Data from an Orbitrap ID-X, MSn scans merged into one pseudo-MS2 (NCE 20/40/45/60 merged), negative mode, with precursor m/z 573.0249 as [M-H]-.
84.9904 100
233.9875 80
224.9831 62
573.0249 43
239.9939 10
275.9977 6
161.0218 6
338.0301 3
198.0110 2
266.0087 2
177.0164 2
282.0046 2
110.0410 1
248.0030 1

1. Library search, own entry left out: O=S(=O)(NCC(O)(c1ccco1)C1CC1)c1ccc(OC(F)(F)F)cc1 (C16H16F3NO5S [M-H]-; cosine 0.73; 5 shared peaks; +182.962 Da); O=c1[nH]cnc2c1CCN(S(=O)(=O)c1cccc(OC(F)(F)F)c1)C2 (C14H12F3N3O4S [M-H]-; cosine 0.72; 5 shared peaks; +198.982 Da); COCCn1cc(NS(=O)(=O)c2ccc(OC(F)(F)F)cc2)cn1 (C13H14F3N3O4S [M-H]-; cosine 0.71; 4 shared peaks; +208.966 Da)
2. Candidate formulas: C26H12FN4O9P (-0.7 ppm), C17H20F5O12PS (-2.0 ppm), C24H12ClFN10OS2 (+2.1 ppm), C24H19Cl2F3N2O5S (-3.8 ppm); 477 CHNOPSFCl formulas within 5 ppm
3. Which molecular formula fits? C24H19Cl2F3N2O5S
4. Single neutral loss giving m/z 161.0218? C17H14Cl2N2O4S
5. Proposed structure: c1(S(=O)(=O)NC2COCC(n3c4ccc(Cl)cc4c4cc(Cl)ccc43)C2O)ccc(OC(F)(F)F)cc1
6. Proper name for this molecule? Anticancer agent 7
